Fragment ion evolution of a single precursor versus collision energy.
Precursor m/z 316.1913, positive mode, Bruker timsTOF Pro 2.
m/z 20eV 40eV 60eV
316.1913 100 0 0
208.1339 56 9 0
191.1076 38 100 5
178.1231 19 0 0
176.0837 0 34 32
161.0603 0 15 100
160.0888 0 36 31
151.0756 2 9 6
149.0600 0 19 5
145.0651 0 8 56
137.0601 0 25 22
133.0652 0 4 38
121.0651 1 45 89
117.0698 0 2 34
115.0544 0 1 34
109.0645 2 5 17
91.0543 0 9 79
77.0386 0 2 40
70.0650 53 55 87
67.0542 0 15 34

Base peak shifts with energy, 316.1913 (C19H26NO3+) first, then 161.0603 (C10H9O2+) at the top of the ramp.
ADDUCT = [M+H]+
FRAGMENTS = 208.1339 C12H18NO2+, 191.1076 C12H15O2+, 178.1231 C11H16NO+, 176.0837 C11H12O2+, 161.0603 C10H9O2+, 160.0888 C11H12O+, 149.0600 C9H9O2+, 145.0651 C10H9O+
FORMULA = C19H25NO3
SMILES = COc1ccc(OC)c(C2CCCN2C(=O)CC2C=CCC2)c1
